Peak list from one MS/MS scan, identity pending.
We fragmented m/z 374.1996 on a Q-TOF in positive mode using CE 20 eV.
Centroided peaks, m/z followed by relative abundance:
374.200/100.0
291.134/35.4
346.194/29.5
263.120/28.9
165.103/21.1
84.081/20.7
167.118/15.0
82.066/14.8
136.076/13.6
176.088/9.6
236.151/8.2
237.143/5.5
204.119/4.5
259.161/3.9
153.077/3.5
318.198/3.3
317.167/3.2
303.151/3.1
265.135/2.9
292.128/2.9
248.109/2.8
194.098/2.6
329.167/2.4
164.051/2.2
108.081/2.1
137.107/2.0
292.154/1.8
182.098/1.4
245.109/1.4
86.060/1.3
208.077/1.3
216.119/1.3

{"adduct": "[M+H]+", "formula": "C19H24FN5O2", "smiles": "C1COC(c2ccccc2F)CN1C(=O)c1nnn(C2CCNCC2)c1C"}
